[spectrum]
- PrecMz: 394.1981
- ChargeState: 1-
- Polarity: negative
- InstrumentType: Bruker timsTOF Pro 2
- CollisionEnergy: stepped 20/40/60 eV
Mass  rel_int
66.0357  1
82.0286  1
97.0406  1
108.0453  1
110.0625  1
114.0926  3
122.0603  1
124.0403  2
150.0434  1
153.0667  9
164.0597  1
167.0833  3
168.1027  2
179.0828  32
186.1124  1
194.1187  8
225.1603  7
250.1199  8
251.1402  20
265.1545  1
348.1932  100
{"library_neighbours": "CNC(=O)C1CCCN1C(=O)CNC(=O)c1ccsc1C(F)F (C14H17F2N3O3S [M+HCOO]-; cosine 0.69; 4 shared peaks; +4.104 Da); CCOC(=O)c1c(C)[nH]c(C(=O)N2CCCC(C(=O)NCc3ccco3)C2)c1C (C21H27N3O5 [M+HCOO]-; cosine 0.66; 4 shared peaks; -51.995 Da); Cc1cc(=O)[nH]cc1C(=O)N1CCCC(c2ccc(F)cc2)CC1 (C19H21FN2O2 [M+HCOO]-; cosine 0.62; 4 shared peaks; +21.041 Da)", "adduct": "[M+HCOO]-", "formula": "C18H27N3O4", "neutral_losses": "CH2O2 (formic acid from the adduct) to 348.1932", "smiles": "CC(C)(C)CC(=O)NC(C)C(=O)N1CCN(c2ccc(C)o2)C(=O)C1", "name": "3,3-dimethyl-N-{1-[4-(5-methylfuran-2-yl)-3-oxopiperazin-1-yl]-1-oxopropan-2-yl}butanamide"}
